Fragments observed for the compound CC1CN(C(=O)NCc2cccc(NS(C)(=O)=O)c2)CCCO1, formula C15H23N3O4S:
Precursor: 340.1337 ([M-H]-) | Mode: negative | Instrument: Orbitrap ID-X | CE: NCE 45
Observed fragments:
m/e: 41.9981 63.9619 76.9697 78.9854 84.0813 146.0479 147.0558 210.0096 225.0332 261.1476 340.1331
Int.: 5 4 23 3 6 7 28 5 100 20 11
annotation: [CNO-] [O2S-] [CHO2S-] [CH3O2S-] [C5H10N-] [C8H6N2O-] [C8H7N2O-] [C8H6N2O3S-] [C9H9N2O3S-] [C14H19N3O2-] [C15H22N3O4S-]
